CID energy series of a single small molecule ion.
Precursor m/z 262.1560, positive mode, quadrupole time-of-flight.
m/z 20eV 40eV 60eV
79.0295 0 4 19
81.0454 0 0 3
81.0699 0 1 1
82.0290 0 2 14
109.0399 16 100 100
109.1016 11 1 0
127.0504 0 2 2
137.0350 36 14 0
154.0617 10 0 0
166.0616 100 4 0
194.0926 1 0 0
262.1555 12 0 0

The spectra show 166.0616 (C7H8N3O2+) as the strongest signal at low energy, with 109.0399 (C5H5N2O+) taking its place at high energy.
1. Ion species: [M+H]+
2. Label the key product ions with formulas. 166.0616 C7H8N3O2+; 154.0617 C6H8N3O2+; 137.0350 C6H5N2O2+; 109.1016 C8H13+; 109.0399 C5H5N2O+; 79.0295 C4H3N2+
3. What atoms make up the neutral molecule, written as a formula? C14H19N3O2
4. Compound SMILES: COc1cncc(C(=O)N2CC(C)(C)C2C2CC2)n1
5. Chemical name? 2-(2-cyclopropyl-3,3-dimethylazetidine-1-carbonyl)-6-methoxypyrazine
